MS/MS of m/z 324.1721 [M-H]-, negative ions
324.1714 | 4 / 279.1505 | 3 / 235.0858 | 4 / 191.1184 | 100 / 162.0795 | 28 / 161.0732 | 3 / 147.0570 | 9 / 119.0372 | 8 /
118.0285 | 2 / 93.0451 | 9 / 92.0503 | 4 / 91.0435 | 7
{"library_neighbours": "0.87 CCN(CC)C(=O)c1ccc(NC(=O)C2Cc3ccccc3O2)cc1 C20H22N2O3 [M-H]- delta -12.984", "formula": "C19H23N3O2", "fragments": "191.1184 C11H15N2O-; 162.0795 C9H10N2O-; 147.0570 C8H7N2O-", "smiles": "CCN(CC)C(=O)c1ccc(NC(=O)CCc2ccncc2)cc1", "instrument": "Bruker timsTOF Pro 2", "collision_energy": "40 eV", "ccs": "191.4"}
